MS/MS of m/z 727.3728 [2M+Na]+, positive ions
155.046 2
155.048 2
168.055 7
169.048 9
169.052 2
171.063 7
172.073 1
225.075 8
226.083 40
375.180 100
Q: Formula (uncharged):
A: C20H24N4O2
Q: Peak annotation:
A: 375.180 C20H24N4NaO2+; 225.075 C10H10N4NaO+
Q: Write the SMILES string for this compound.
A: n1nc(CNC(=O)C(C)Oc2cccc(C(C)(C)C)c2)n2ccccc12
Q: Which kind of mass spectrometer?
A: Bruker timsTOF Pro 2
Q: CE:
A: 60 eV
Q: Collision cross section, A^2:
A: 272.6
